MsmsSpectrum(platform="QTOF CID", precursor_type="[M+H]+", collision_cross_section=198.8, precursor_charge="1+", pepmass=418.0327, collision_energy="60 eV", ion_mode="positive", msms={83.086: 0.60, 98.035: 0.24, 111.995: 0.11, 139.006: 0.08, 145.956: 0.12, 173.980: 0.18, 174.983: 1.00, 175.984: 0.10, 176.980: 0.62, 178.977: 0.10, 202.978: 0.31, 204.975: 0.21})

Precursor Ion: C15H18Cl2N5OS2+
Formula: C15H17Cl2N5OS2
Rdbe: 9
Groups: amide; aniline nitrogen; thioether; pyridine; aryl chloride
Smiles: O=C(CSc1nnc(NC2CCCCC2)s1)Nc1ncc(Cl)cc1Cl
